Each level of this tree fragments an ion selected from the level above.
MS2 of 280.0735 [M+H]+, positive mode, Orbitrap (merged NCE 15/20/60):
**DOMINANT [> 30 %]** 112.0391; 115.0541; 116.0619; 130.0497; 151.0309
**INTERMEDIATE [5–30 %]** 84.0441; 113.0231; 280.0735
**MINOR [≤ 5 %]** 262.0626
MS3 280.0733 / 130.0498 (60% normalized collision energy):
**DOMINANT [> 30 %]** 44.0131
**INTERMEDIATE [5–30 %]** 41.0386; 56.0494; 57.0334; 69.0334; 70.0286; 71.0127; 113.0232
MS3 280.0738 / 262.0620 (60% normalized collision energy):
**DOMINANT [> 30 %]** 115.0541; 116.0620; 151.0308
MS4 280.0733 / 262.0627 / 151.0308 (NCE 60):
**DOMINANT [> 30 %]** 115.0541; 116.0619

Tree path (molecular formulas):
C14H15ClNO3+, minus C9H7Cl gives C5H8NO3+
C14H15ClNO3+, minus H2O gives C14H13ClNO2+, minus C5H5NO2 gives C9H8Cl+
{"formula": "C14H14ClNO3", "smiles": "O=C(O)C1CC1C(=O)NC1CCc2c(Cl)cccc21"}
